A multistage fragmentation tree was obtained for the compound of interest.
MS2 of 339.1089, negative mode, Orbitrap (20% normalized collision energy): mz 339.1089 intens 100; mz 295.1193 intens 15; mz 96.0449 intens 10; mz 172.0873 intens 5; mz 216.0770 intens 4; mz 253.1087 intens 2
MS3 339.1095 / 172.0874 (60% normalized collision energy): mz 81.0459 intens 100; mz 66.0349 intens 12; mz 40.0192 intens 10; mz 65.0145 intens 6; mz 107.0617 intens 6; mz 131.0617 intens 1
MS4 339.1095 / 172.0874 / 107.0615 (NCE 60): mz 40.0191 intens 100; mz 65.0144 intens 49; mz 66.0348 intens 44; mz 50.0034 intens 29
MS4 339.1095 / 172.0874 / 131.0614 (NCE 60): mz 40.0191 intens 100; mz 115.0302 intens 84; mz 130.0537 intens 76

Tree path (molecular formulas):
C17H15N4O4-, minus C7H5NO4 gives C10H10N3-, minus C2H3N gives C8H7N2-
How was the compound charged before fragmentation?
[M-H]-
Q: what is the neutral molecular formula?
C17H16N4O4
Can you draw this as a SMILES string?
Cc1noc(C)c1C(=O)Nc1cccc(-n2ncc(C(=O)O)c2C)c1
